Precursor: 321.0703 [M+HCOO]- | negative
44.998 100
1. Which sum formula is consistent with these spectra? C11H11F3N2O3
2. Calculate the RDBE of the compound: 6
3. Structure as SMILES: O=C(c1ccnc(OCC(F)(F)F)c1)N1CC(O)C1
4. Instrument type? Orbitrap ID-X
5. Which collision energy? NCE 15/20/60 merged
